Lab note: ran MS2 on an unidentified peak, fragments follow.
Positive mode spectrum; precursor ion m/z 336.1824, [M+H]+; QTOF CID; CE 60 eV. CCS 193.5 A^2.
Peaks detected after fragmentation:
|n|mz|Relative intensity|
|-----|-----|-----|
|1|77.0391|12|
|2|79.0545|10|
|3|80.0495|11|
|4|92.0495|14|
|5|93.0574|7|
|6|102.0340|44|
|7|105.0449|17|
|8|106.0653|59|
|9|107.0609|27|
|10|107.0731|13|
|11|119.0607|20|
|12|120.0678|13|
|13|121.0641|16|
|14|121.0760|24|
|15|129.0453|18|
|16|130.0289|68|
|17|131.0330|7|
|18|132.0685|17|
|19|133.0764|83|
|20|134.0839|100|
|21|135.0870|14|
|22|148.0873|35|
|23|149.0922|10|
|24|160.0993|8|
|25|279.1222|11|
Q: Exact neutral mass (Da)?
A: 335.1746
Q: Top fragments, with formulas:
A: 148.0873 C8H10N3+, 134.0839 C8H10N2+, 133.0764 C8H9N2+, 130.0289 C8H4NO+, 121.0760 C7H9N2+, 107.0609 C6H7N2+, 106.0653 C7H8N+, 102.0340 C7H4N+
Q: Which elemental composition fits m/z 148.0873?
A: C8H10N3+
Q: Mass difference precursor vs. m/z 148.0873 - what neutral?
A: C11H12N2O
Q: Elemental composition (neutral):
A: C19H21N5O
Q: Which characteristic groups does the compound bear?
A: amide; tertiary amine; aniline nitrogen; nitrile; benzene ring; pyridine; piperazine
Q: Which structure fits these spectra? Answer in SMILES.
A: CN1CCN(c2ccc(CNC(=O)c3ccc(C#N)cc3)cn2)CC1
